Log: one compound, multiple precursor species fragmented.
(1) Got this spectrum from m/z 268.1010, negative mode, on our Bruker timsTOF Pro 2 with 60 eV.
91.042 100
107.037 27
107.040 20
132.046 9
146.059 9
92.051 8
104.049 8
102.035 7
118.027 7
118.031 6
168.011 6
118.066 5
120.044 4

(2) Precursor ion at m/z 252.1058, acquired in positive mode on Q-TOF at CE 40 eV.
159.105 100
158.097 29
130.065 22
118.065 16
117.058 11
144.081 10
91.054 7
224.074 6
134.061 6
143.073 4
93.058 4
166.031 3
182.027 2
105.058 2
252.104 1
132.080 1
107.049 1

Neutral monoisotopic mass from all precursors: 269.1083 from 268.1010 as [M-H]-; 269.1091 from 252.1058 as [M+H-H2O]+.
{"formula": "C13H19NO3S", "fragments": "from the [M-H]- precursor, 168.011 C7H6NO2S-; 146.059 C9H8NO-; 104.049 C7H6N-; 102.035 C7H4N-; 92.051 C6H6N-", "name": "2-{[4-(ethanesulfonyl)phenyl]amino}cyclopentan-1-ol", "smiles": "CCS(=O)(=O)c1ccc(NC2CCCC2O)cc1"}
